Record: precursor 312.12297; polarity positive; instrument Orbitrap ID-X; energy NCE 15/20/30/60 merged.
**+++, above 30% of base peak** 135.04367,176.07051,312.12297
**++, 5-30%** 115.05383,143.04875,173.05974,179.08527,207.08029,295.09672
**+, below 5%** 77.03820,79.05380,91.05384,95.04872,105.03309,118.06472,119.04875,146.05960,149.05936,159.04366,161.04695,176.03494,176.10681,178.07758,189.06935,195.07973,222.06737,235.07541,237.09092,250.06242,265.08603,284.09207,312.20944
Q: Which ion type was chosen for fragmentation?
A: [M+H]+
Q: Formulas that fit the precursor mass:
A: C18H17NO4 (-0.2 ppm), C10H18F5NO4 (+0.3 ppm), C8H15F2N7O4 (+1.1 ppm); 23 CHNOPSFCl formulas within 5 ppm
Q: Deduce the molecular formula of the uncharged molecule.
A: C18H17NO4
Q: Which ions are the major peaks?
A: 295.09672 C18H15O4+; 176.07051 C10H10NO2+; 143.04875 C10H7O+; 135.04367 C8H7O2+; 115.05383 C9H7+
Q: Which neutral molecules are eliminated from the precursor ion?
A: H3N (ammonia) to 295.09672
Q: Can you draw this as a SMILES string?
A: c1cc2c(cc1CC1NCCc3cc4c(cc31)OCO4)OCO2
